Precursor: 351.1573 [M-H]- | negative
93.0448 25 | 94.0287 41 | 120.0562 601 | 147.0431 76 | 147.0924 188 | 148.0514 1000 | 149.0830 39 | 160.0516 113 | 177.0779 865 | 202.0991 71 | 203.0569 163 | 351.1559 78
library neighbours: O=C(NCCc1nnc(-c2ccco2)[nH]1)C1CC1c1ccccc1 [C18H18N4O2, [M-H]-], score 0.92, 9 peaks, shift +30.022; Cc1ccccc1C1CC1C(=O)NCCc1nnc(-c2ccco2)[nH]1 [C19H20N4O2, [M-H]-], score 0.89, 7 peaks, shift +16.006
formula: C18H20N6O2
fragments: 177.0779 C8H9N4O-, 148.0514 C7H6N3O-, 120.0562 C6H6N3-
smiles: O=C(NCCc1nnc(-c2ccco2)[nH]1)c1ccc(NCC2CC2)nc1
name: 6-[(cyclopropylmethyl)amino]-N-{2-[5-(furan-2-yl)-4H-1,2,4-triazol-3-yl]ethyl}pyridine-3-carboxamide
instrument: Bruker timsTOF Pro 2
collision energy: 40 eV
ccs: 220.5
